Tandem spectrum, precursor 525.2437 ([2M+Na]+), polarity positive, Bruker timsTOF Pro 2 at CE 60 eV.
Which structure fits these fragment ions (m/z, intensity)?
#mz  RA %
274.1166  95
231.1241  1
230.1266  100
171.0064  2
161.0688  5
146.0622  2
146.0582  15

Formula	C12H17N3O3
Precursor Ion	C24H34N6NaO6+
Fragments	274.1166 C12H17N3NaO3+; 230.1266 C11H17N3NaO+; 146.0582 C7H9NNaO+
Smiles	CCCc1nn(C2CCN(C3CC3)C2=O)c(=O)o1
